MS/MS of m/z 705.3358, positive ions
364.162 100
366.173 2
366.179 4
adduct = [2M+Na]+
formula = C19H23N3O3
instrument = Bruker timsTOF Pro 2
collision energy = 20 eV
ccs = 276.9
